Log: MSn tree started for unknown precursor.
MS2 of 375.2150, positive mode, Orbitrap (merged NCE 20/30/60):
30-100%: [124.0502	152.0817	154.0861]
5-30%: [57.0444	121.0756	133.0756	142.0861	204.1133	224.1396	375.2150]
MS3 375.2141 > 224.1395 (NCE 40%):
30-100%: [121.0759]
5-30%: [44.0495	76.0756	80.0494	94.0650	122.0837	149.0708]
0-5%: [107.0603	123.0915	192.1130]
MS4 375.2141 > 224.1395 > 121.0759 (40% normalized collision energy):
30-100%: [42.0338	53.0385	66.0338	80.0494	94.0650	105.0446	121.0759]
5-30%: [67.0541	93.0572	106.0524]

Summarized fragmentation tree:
C18H27N6O3+ -(C7H9N3O)-> C11H18N3O2+ -(C4H9NO2)-> C7H9N2+
- Which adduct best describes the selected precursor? [M+H]+
- Top-ranked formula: C18H26N6O3
- Resolved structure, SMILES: CCOc1cc(NCC2CC(=O)N(CCOC)C2c2cnn(C)c2)ncn1
